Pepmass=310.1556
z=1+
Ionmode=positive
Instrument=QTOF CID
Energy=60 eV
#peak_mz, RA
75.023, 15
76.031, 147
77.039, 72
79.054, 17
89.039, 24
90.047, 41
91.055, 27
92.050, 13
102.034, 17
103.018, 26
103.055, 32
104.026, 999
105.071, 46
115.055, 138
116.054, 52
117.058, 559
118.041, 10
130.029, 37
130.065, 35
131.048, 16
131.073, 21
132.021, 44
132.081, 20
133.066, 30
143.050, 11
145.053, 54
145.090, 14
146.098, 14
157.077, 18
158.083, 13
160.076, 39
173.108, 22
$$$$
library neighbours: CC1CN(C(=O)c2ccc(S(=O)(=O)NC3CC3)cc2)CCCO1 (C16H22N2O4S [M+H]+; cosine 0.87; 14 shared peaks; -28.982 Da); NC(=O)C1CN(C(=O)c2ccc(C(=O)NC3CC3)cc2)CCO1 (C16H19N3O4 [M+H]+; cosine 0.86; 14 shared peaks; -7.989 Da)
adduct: [M+H]+
formula: C18H19N3O2
fragments: 160.076 C10H10NO+, 145.053 C9H7NO+, 130.065 C9H8N+, 130.029 C8H4NO+, 117.058 C8H7N+, 90.047 C7H6+, 77.039 C6H5+, 76.031 C6H4+
diagnostic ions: 77.039 = phenyl
smiles: C1(NC(=O)c2ccc(C(=O)N(C)c3ccc(C)cn3)cc2)CC1
